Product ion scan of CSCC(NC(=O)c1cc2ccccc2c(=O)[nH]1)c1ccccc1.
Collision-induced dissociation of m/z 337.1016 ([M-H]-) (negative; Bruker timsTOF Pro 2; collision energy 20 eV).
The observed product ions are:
289.099; 100 (C18H13N2O2-)
144.046; 11 (C9H6NO-)
186.056; 6 (C11H8NO2-)
CCS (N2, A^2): 186.3
